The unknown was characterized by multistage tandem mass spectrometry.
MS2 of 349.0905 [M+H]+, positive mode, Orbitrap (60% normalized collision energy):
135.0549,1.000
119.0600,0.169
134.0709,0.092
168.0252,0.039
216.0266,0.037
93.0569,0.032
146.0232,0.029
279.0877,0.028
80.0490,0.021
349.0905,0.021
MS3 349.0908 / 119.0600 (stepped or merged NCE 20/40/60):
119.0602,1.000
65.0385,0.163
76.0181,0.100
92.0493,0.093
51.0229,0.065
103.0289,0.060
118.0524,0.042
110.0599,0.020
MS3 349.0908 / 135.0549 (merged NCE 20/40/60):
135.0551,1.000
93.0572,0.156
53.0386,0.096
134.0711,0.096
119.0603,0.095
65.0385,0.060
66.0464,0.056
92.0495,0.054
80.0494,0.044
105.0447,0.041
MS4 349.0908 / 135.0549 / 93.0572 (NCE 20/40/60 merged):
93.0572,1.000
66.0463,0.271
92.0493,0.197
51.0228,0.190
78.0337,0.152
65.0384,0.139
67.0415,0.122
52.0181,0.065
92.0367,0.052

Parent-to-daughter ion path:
C16H12F3N4O2+, minus C9H5F3N2O2 gives C7H7N2+
FORMULA: C16H11F3N4O2
SMILES: Cc1ccc(-c2noc(-c3ccccc3NC(=O)C(F)(F)F)n2)cn1
